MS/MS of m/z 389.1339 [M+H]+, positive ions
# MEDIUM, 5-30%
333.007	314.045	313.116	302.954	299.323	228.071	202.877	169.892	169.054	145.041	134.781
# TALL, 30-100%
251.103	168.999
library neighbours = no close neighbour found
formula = C20H21FN2O3S
smiles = O=C(Nc1cc(N2CCCS2(=O)=O)ccc1F)C1(c2ccccc2)CCC1
instrument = Bruker timsTOF Pro 2
collision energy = 40 eV
ccs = 196.6
